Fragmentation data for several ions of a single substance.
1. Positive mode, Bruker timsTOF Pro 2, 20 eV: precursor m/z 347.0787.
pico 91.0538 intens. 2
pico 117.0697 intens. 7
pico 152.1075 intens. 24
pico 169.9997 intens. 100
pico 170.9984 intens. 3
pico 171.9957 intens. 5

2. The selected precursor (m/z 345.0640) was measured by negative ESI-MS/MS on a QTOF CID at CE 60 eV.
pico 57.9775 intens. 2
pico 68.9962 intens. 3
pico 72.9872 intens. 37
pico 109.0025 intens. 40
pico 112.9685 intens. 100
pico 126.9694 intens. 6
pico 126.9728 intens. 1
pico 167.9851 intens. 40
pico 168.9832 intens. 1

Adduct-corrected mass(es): 346.0714 from 347.0787 as [M+H]+; 346.0713 from 345.0640 as [M-H]-.
{"formula": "C13H13F3N4O2S", "fragments": "from the [M+H]+ precursor, 169.9997 C3H3F3N3S+; 152.1075 C9H14NO+; 117.0697 C9H9+", "name": "1-[(2S)-1-hydroxy-3-phenylpropan-2-yl]-3-[5-(trifluoromethyl)-1,3,4-thiadiazol-2-yl]urea", "smiles": "O=C(Nc1nnc(C(F)(F)F)s1)NC(CO)Cc1ccccc1"}
